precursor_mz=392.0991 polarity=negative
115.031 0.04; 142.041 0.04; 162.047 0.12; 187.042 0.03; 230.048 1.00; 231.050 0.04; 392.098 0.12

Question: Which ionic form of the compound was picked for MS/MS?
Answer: [M-H]-
Question: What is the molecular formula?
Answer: C20H16FN5OS
Question: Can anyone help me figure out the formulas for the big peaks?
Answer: 162.047 C8H5FN3-; 142.041 C8H4N3-
Question: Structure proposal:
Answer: Cc1ccc(-c2nc(NC(=O)c3ccc(-n4cncn4)c(F)c3)sc2C)cc1
Question: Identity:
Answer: 3-fluoro-N-[5-methyl-4-(4-methylphenyl)-1,3-thiazol-2-yl]-4-(1H-1,2,4-triazol-1-yl)benzamide
Question: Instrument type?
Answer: Bruker timsTOF Pro 2
Question: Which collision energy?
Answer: 40 eV
Question: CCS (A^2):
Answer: 201.6
